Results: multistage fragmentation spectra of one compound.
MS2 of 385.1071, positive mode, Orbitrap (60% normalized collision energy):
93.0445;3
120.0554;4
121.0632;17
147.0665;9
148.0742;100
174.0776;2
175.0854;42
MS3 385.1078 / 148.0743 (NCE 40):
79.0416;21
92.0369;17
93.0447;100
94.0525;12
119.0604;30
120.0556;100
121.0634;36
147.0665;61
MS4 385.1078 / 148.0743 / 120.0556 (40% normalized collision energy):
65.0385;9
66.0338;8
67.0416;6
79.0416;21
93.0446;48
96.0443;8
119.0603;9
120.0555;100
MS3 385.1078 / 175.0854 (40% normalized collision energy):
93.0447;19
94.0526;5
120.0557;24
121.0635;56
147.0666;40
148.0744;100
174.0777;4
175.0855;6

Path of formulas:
C17H17N6O3S+, minus C9H8NO3S gives C8H9N5+
Q: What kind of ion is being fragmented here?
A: [M+H]+
Q: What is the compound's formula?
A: C17H16N6O3S
Q: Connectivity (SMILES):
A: Cn1cnnc1-c1cncc(NS(=O)(=O)c2ccc3c(c2)CCC(=O)N3)c1
Q: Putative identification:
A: N-[5-(4-methyl-4H-1,2,4-triazol-3-yl)pyridin-3-yl]-2-oxo-1,2,3,4-tetrahydroquinoline-6-sulfonamide
